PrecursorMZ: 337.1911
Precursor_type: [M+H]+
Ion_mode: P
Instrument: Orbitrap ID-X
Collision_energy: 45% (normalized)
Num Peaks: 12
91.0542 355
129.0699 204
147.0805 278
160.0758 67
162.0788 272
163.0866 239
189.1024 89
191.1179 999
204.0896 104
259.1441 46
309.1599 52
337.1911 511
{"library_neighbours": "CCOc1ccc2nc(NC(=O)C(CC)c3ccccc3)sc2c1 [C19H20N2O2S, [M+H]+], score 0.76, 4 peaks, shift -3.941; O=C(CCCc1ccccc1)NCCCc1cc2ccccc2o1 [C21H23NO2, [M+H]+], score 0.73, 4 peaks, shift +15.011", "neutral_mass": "336.1838", "candidate_formulas": "C21H24N2O2 (+0.1 ppm), C13H25F5N2O2 (+0.6 ppm), C11H22F2N8O2 (+1.3 ppm), C18H28ClF3 (+2.0 ppm), C16H24F4N2O (+4.0 ppm); 16 CHNOPSFCl formulas within 5 ppm", "formula": "C21H24N2O2", "precursor_ion": "C21H25N2O2+", "fragments": "204.0896 C11H12N2O2+, 191.1179 C11H15N2O+, 189.1024 C11H13N2O+, 163.0866 C9H11N2O+, 162.0788 C9H10N2O+, 147.0805 C10H11O+, 129.0699 C10H9+, 91.0542 C7H7+", "smiles": "CCN1C(=O)CCc2cc(NC(=O)CCCc3ccccc3)ccc21"}
